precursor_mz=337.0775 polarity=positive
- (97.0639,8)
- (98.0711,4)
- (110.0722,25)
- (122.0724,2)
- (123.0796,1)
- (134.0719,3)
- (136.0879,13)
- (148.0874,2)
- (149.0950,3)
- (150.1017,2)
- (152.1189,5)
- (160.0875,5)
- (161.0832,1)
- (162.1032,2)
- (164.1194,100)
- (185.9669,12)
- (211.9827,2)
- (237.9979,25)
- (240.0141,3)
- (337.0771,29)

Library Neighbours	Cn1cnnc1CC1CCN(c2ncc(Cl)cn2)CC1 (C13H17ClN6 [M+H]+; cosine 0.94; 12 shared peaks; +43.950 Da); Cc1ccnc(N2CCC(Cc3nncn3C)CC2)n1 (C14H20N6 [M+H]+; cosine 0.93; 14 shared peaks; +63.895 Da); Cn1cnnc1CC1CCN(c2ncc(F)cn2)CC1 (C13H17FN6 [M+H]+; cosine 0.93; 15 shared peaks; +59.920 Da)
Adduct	[M+H]+
Neutral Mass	336.0698
Formula	C13H17BrN6
Smiles	Cn1cnnc1CC1CCN(c2ncc(Br)cn2)CC1
Instrument	Bruker timsTOF Pro 2
Collision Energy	40 eV
Ccs	167.9
